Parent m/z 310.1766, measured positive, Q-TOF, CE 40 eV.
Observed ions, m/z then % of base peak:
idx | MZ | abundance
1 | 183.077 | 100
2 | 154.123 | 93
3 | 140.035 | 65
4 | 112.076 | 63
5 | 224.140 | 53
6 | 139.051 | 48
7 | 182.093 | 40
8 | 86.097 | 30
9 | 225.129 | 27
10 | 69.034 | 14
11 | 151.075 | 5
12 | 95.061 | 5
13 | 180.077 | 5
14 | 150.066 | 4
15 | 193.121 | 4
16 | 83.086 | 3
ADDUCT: [M+H]+
FORMULA: C15H23N3O4
SMILES: CCCN1CCN(C(=O)c2cc(COC)on2)C(C)(C)C1=O
